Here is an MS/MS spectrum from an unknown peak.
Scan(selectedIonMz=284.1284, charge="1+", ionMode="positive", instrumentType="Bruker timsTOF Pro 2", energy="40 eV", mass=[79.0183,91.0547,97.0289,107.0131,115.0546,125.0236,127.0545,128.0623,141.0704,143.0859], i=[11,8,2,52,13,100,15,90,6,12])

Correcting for [M+H]+, the parent compound comes out at 284.1284 - 1.0073 = 283.1211 Da.
25 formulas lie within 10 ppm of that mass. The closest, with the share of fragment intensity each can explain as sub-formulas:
C17H17NO3 +1.0 ppm, 100%
C15H19F2NS +1.8 ppm, 79%
C14H18FNO4 -3.0 ppm, 93%
Consensus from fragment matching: C17H17NO3 (+1.0 ppm error, RDBE 10).
Peak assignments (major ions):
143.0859 C11H11+, loss of C6H7NO3
128.0623 C10H8+, loss of C7H10NO3
127.0545 C10H7+, loss of C7H11NO3
125.0236 C6H5O3+, loss of C11H13N
115.0546 C9H7+, loss of C8H11NO3
107.0131 C6H3O2+, loss of C11H15NO
79.0183 C5H3O+, loss of C12H15NO2
Product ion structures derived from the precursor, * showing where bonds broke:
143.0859 *CC1CC(*)(c2ccccc2)C1
128.0623 *C1CC(*)(c2ccccc2)C1
127.0545 *C1CC(*)(c2ccccc2)C1
125.0236 *Cc1cc(C(=O)O)co1
Candidate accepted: c1c(C(=O)O)coc1CN1CC2CC1(c1ccccc1)C2, C17H17NO3.
Isomers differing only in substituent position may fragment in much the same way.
